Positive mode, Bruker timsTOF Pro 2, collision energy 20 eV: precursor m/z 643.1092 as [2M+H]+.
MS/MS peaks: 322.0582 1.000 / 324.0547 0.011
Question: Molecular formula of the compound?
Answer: C10H10F3N5O2S
